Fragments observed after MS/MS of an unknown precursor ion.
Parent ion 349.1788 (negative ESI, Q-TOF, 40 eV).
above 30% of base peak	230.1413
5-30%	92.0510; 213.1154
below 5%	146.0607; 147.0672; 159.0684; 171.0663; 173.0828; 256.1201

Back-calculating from [M-H]-, 349.1788 + 1.0073 yields a neutral mass of 350.1861 Da.
Entry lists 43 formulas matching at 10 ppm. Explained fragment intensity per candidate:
C19H22N6O +1.6 ppm, 100%
C16H23FN6O2 -1.6 ppm, 100%
C17H27N4O2P -3.1 ppm, 100%
C18H26N2O5 +5.4 ppm, 100%
The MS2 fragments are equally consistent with C19H22N6O and with C18H26N2O5; C19H22N6O is the formula (+1.6 ppm, RDBE 12).
MS2 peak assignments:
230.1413 C12H16N5-, loss of C7H5NO
213.1154 C12H13N4-, loss of C7H8N2O
173.0828 C9H9N4-, loss of C10H12N2O
159.0684 C8H7N4-, loss of C11H14N2O
147.0672 C7H7N4-, loss of C12H14N2O
146.0607 C9H8NO-, loss of C10H13N5
92.0510 C6H6N-, loss of C13H15N5O
Assign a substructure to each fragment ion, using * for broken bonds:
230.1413 *NC1CCN(c2nc(C)nc3[nH]ccc23)CC1
213.1154 *C1CCN(c2nc(C)nc3[nH]ccc23)CC1
147.0672 *N(*)c1nc(C)nc2[nH]ccc12
92.0510 *Nc1ccccc1
In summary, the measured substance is Cc1nc(N2CCC(NC(=O)Nc3ccccc3)CC2)c2cc[nH]c2n1, of composition C19H22N6O.
Isomers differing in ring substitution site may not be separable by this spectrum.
